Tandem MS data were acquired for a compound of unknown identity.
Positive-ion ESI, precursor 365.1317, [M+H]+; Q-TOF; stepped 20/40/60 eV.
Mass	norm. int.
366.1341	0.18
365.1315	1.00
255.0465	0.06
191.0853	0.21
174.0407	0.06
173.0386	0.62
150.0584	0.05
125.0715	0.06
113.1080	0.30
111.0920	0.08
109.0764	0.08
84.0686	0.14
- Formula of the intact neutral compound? C13H24N4O4S2
- Structural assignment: Cc1nn(C)c(C)c1S(=O)(=O)N1CCN(CCS(C)(=O)=O)CC1
